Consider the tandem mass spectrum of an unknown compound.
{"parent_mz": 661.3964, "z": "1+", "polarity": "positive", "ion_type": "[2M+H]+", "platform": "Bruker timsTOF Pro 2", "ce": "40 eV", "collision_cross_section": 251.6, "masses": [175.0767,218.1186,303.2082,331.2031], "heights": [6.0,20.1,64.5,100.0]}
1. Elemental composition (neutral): C19H26N2O3
2. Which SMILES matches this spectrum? CC(C)CC1C(=O)NCCN1C(=O)c1cccc(C2CCOC2)c1
